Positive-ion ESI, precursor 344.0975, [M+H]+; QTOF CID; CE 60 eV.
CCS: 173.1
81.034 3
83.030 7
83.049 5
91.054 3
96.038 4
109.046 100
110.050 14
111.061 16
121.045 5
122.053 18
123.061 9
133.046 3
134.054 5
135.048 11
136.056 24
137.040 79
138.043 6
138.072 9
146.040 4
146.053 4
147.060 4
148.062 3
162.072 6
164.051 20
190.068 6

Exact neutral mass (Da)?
343.0890
Formula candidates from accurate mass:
C14H17NO9 (-0.3 ppm), C15H18FNO5S (+3.6 ppm), C17H15FN3O2P (+4.8 ppm), C8H18F5N5S2 (-6.3 ppm), C18H17NO4S (+7.0 ppm); 80 CHNOPSFCl formulas within 10 ppm
Candidate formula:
C15H18FNO5S
Q: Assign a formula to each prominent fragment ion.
164.051 C9H7FNO+; 137.040 C8H6FO+; 136.056 C8H7FN+; 122.053 C8H7F+; 109.046 C7H6F+
Substructure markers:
109.046 = fluorobenzyl
Count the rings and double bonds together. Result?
7
Any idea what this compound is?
1-({[5-fluoro-2-(methanesulfonylmethyl)phenyl]methyl}carbamoyl)cyclobutane-1-carboxylic acid
Top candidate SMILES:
N(Cc1cc(F)ccc1CS(C)(=O)=O)C(=O)C1(C(=O)O)CCC1
